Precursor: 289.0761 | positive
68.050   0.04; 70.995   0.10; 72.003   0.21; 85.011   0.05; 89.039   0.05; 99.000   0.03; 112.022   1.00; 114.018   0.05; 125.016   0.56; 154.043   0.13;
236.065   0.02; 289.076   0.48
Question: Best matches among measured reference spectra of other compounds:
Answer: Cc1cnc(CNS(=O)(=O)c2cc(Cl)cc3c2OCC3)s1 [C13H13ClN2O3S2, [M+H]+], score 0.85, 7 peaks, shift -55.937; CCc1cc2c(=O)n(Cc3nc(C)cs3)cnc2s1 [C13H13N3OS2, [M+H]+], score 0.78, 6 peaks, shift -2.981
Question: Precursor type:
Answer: [M+H]+
Question: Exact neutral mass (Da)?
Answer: 288.0681
Question: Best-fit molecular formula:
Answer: C13H12N4O2S
Question: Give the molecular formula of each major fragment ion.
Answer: 112.022 C5H6NS+
Question: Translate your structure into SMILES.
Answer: c1(C#N)cn(C2CC2)c(=O)n(Cc2nc(C)cs2)c1=O
Question: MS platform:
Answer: Bruker timsTOF Pro 2
Question: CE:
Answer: stepped 20/40/60 eV
Question: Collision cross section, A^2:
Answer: 166.4
